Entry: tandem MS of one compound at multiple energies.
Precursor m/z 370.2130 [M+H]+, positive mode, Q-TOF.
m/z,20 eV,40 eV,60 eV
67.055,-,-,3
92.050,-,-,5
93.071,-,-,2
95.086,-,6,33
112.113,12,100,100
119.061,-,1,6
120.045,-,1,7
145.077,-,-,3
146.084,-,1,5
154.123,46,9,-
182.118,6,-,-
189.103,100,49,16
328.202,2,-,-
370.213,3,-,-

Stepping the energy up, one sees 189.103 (C11H13N2O+) lose its lead to 112.113 (C7H14N+).
Assigned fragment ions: 189.103 C11H13N2O+; 154.123 C9H16NO+; 112.113 C7H14N+; 95.086 C7H11+
Suggest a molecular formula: C21H27N3O3
Proposed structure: CC(=O)NC1(C(=O)Nc2cccc(-c3nc(C)c(C)o3)c2)CCC(C)CC1
